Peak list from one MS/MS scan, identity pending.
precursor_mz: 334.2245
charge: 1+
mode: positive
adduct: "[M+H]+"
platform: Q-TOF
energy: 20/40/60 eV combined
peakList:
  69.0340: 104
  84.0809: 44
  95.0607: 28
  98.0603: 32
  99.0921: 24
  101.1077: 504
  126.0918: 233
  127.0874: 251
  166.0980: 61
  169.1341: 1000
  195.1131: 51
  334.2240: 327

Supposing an [M+H]+ ion, M works out to 334.2245 - 1.0073 = 333.2172 Da.
Tolerance 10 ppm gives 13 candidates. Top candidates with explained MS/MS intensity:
C14H28FN5O3 -1.2 ppm, 95%
C17H27N5O2 +2.2 ppm, 100%
C15H32N3O3P -2.7 ppm, 95%
Formula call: C17H27N5O2 | +2.2 ppm | RDBE 7
With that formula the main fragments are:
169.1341 C9H17N2O+, loss of C8H11N3O
127.0874 C6H11N2O+, loss of C11H17N3O
126.0918 C7H12NO+, loss of C10H16N4O
101.1077 C5H13N2+, loss of C12H15N3O2
69.0340 C4H5O+, loss of C13H23N5O
Explained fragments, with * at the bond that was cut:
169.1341 *N1CCCN(C(=O)C2CC2)CC1
101.1077 *N1CCCN(*)CC1
69.0340 *C(=O)C1CC1
Answer: C17H27N5O2, Cn1cc(CCCNC(=O)N2CCCN(C(=O)C3CC3)CC2)cn1
